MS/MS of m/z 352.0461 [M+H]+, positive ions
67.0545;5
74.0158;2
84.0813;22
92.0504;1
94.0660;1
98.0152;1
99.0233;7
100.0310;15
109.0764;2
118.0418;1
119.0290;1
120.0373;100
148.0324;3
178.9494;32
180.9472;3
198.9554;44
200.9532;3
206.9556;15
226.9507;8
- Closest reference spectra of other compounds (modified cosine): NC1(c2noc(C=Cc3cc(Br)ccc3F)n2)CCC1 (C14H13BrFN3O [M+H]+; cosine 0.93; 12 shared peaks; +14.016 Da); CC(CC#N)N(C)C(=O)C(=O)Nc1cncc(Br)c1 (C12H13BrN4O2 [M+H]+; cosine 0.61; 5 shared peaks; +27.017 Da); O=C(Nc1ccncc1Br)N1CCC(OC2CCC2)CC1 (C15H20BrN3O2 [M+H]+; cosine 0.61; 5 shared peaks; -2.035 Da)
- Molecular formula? C15H15BrFN3O
- Fragment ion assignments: 198.9554 C8H5BrF+; 178.9494 C8H4Br+; 120.0373 C8H5F+
- Give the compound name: 1-{5-[2-(5-bromo-2-fluorophenyl)ethenyl]-1,2,4-oxadiazol-3-yl}cyclopentan-1-amine
- Suggested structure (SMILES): NC1(c2noc(C=Cc3cc(Br)ccc3F)n2)CCCC1
- MS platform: Bruker timsTOF Pro 2
- Energy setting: 60 eV
- Collision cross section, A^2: 186.1
